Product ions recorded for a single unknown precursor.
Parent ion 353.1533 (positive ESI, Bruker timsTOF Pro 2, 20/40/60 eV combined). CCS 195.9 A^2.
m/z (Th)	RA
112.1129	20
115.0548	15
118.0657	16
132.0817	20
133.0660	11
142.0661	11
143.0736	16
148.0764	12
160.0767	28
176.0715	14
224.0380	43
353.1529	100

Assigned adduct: [M+H]+. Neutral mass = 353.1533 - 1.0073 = 352.1460 Da.
Formula: C17H24N2O4S, +1.0 ppm, RDBE 7 (one of 69 candidates at 10 ppm).
Main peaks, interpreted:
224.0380 C10H10NO3S+, loss of C7H15NO
160.0767 C10H10NO+, loss of C7H15NO3S
143.0736 C10H9N+, loss of C7H16NO4S
132.0817 C9H10N+, loss of C8H15NO4S
118.0657 C8H8N+, loss of C9H17NO4S
115.0548 C9H7+, loss of C8H18N2O4S
112.1129 C7H14N+, loss of C10H11NO4S
Possible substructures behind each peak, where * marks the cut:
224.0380 *S(=O)(=O)c1ccc2c(c1)CCCC(=O)N2
160.0767 *c1ccc2c(c1)CCCC(=O)N2
With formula C17H24N2O4S, the structure that explains the spectrum is CC1(C)COC(CNS(=O)(=O)c2ccc3c(c2)CCCC(=O)N3)C1.
